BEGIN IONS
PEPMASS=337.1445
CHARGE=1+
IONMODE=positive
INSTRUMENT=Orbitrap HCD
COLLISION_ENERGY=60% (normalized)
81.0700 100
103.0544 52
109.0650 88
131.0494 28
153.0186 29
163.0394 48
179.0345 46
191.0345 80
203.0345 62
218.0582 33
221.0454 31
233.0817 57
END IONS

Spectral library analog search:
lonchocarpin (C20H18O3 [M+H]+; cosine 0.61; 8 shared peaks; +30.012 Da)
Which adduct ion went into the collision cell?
[M+H]+
Exact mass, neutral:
336.1362
Formula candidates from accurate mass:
C22H16N4 (-0.8 ppm), C10H23ClF2N4O4 (-1.1 ppm), C21H20O4 (+3.2 ppm), C12H25N4O3PS (-3.8 ppm); 31 CHNOPSFCl formulas within 5 ppm
Write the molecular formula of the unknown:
C21H20O4
Hydrogen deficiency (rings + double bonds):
12
Name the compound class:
Pyranoflavonoids
Please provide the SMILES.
COc1cc2c(c3c1C(=O)CC(c1ccccc1)O3)C1C(O2)C1(C)C
